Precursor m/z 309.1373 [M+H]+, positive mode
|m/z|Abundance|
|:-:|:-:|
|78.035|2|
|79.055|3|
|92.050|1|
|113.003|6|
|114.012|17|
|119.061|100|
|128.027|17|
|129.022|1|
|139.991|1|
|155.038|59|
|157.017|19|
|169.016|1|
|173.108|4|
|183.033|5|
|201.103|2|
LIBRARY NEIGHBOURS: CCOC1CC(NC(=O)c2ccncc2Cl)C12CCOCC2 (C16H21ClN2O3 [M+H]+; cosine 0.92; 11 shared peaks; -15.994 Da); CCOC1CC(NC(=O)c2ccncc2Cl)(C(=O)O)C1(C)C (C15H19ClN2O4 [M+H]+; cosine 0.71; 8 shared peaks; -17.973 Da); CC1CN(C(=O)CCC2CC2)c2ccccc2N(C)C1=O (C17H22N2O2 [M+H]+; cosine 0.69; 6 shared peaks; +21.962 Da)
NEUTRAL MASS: 308.1292
CANDIDATE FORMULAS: C12H22FN2O4P (-0.3 ppm), C9H20F4N4OS (+2.0 ppm), C16H21ClN2O2 (+2.8 ppm), C15H21N2O3P (+3.4 ppm), C9H15F3N8O (-6.7 ppm); 35 CHNOPSFCl formulas within 10 ppm
FORMULA: C16H21ClN2O2
SMILES: CCOC1CC(NC(=O)c2ccncc2Cl)C12CCCC2
INSTRUMENT: Bruker timsTOF Pro 2
COLLISION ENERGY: 40 eV
CCS: 180.9
